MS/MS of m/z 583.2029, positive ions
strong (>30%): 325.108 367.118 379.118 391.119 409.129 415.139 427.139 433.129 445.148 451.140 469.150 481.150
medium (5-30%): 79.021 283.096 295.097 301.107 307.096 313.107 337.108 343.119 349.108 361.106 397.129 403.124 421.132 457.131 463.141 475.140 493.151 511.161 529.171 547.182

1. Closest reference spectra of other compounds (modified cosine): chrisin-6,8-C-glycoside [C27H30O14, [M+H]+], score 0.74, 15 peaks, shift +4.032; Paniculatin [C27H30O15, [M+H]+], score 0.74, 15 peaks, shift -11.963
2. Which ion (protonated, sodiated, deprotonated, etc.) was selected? [M+H]+
3. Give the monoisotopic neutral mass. 582.1949
4. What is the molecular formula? C27H34O14
5. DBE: 11
6. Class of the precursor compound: Linear 1,3-diarylpropanoids / Chalcones and dihydrochalcones
7. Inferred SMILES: O=C(CCc1ccccc1)c1c(O)c(C2OC(CO)C(O)C(O)C2O)c(O)c(C2OC(CO)C(O)C(O)C2O)c1O
8. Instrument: Orbitrap ID-X
9. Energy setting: NCE 20
